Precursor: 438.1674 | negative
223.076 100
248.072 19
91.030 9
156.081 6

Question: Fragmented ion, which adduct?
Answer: [M+HCOO]-
Question: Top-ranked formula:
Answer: C22H23N3O4
Question: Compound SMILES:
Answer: C(c1ccccc1)c1ccccc1OCC(=O)N1CC(O)CC1c1nnc(C)o1
Question: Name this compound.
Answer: 2-(2-benzylphenoxy)-1-[(2R,4R)-4-hydroxy-2-(5-methyl-1,3,4-oxadiazol-2-yl)pyrrolidin-1-yl]ethan-1-one
Question: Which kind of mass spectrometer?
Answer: Bruker timsTOF Pro 2
Question: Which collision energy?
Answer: 40 eV
Question: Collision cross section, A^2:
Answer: 203.3
